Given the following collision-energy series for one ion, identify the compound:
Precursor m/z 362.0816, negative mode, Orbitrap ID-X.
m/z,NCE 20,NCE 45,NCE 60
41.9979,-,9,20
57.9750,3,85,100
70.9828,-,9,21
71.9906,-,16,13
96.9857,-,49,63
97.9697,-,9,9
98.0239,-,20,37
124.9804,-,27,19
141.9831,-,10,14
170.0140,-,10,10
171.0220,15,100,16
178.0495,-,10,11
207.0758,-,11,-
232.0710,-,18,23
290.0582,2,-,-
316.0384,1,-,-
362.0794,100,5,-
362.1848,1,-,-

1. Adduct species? [M-H]-
2. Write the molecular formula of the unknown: C16H17N3O5S
3. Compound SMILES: CCOC(=O)c1csc(NC(=O)C2CC(=O)N(Cc3ccco3)C2)n1
4. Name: ethyl 2-({[1-(furan-2-ylmethyl)-5-oxopyrrolidin-3-yl]carbonyl}amino)-1,3-thiazole-4-carboxylate
